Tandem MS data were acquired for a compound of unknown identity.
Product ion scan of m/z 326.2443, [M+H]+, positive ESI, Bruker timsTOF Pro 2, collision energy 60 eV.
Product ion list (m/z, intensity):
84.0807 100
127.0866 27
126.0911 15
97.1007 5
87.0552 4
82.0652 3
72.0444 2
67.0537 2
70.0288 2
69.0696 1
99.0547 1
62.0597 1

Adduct [M+H]+ -> M = 326.2443 - 1.0073 = 325.2370 Da
Accurate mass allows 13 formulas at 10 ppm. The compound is C17H31N3O3 (+1.5 ppm, 4 rings plus double bonds).
Subformula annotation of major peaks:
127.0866 C6H11N2O+, loss of C11H21NO2
126.0911 C7H12NO+, loss of C10H20N2O2
97.1007 C7H13+, loss of C10H19N3O3
87.0552 C3H7N2O+, loss of C14H25NO2
84.0807 C5H10N+, loss of C12H22N2O3; tetrahydropyridinium (piperidine type)
What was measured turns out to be C1(C)CCCCC1OCCNC(=O)NC1CCN(C(C)=O)CC1, i.e. C17H31N3O3.
